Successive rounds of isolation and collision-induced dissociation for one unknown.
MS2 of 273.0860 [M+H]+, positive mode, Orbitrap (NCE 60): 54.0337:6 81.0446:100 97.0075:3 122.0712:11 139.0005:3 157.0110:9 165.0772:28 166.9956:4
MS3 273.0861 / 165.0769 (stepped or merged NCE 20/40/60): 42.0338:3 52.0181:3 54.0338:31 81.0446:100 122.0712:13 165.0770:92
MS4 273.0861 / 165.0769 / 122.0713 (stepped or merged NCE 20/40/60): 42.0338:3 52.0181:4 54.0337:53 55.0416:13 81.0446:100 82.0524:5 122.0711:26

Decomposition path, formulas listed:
C9H14ClN6O2+, minus C2H5ClN2O gives C7H9N4O+, minus CHNO gives C6H8N3+
Q: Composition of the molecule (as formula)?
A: C9H13ClN6O2
Q: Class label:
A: Diazines / Pyrimidines and pyrimidine derivatives
Q: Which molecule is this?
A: Nimustine
Q: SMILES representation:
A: Cc1ncc(CNC(=O)N(CCCl)N=O)c(N)n1
